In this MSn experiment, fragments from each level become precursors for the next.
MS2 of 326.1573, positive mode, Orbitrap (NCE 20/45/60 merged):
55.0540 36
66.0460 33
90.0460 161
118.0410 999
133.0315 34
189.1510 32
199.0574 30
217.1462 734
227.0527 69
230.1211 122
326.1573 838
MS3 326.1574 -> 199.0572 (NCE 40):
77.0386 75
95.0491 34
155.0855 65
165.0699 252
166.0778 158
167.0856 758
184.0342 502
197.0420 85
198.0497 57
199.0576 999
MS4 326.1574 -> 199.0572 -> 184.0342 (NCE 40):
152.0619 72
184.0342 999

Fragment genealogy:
C20H24NOS+ -(C7H13NO)-> C13H11S+ -(CH3)-> C12H8S+
ADDUCT	[M+H]+
FORMULA	C20H23NOS
SMILES	O=C(c1ccc(CSc2ccccc2)cc1)N1CCCCCC1
